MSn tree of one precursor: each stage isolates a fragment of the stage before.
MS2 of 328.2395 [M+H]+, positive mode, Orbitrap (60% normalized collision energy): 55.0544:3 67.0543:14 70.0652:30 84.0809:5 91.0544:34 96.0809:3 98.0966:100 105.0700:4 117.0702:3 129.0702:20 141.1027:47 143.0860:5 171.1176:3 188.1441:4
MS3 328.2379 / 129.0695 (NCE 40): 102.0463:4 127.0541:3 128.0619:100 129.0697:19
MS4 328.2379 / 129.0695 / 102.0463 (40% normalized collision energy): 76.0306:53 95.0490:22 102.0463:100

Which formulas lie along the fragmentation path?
C20H30N3O+, minus C10H21N3O gives C10H9+, minus C2H3 gives C8H6+
{"formula": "C20H29N3O", "smiles": "CN1CCCC(NC(=O)N2C3CCC2CC(c2ccccc2)C3)C1"}
